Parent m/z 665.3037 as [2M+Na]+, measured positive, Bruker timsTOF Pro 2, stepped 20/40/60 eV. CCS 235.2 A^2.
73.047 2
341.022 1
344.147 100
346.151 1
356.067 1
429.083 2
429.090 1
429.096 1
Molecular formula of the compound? C17H23NO5
MS2 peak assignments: 344.147 C17H23NNaO5+
